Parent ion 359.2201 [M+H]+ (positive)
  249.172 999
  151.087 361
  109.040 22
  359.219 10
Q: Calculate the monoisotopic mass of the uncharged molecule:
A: 358.2117
Q: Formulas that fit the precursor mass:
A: C18H26N6O2 (+3.1 ppm), C12H28F2N6O4 (-3.3 ppm), C19H31FO5 (-7.6 ppm), C18H28F6 (+9.2 ppm); 40 CHNOPSFCl formulas within 10 ppm
Q: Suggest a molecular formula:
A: C18H26N6O2
Q: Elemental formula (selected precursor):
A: C18H27N6O2+
Q: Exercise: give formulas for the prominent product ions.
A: 249.172 C13H21N4O+; 151.087 C8H11N2O+
Q: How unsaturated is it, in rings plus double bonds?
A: 9
Q: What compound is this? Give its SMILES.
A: Cc1c(C(=O)N2CCN(C)C(c3nc(C4CC4)no3)C2)cnn1C(C)C
Q: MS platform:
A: Bruker timsTOF Pro 2
Q: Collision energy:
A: 20 eV
Q: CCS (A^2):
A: 186.6
